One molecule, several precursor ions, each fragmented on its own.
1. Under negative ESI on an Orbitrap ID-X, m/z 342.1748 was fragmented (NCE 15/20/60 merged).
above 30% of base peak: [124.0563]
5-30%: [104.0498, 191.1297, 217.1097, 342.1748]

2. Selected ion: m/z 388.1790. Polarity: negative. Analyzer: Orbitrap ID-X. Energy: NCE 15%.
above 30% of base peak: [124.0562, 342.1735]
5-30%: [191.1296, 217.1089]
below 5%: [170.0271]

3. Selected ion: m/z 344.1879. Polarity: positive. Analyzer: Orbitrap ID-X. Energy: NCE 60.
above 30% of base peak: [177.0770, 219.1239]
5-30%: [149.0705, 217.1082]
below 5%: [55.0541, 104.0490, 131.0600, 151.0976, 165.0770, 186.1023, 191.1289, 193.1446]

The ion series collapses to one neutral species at 343.1821 from 342.1748 as [M-H]-; 343.1808 from 388.1790 as [M+HCOO]-; 343.1806 from 344.1879 as [M+H]+.
Candidate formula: C18H22FN5O. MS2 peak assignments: from the [M-H]- precursor, 217.1097 C11H13N4O-, 191.1297 C10H15N4-, 124.0563 C7H7FN-. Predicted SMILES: Cc1ccc(NC(=O)Nc2c(C)nc(N3CCCC3)nc2C)cc1F.
